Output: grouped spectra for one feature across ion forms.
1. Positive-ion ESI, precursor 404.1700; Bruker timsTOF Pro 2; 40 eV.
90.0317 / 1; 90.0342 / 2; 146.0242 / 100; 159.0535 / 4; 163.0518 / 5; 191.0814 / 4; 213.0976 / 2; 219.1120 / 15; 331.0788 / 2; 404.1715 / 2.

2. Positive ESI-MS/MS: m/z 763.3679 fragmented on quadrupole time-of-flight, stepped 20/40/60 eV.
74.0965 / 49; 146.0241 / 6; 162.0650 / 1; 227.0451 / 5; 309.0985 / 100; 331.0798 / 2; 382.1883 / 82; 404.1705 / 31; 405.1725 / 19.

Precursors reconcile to 381.1808 from 404.1700 as [M+Na]+, 381.1803 from 763.3679 as [2M+H]+.
1. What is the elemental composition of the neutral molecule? C20H23N5O3
2. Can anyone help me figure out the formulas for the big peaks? from the [M+Na]+ precursor, 219.1120 C12H15N2O2+; 191.0814 C10H11N2O2+; 146.0242 C8H4NO2+
3. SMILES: C(=O)(c1ccccc1NC(=O)c1cc(Cn2cc(C)cn2)on1)N(CC)CC
